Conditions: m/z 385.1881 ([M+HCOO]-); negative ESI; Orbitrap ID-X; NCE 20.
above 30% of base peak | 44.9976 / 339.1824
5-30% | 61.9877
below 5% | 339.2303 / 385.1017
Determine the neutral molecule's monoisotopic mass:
340.1899
Candidate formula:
C19H24N4O2
Q: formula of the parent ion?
C20H25N4O4-
Major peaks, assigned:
339.1824 C19H23N4O2-
Give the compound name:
1-METHYL-N-{[1-(3-METHYLBUTANOYL)-2,3-DIHYDRO-1H-INDOL-5-YL]METHYL}-1H-PYRAZOLE-5-CARBOXAMIDE
What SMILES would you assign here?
CC(C)CC(=O)N1CCc2cc(CNC(=O)c3ccnn3C)ccc21
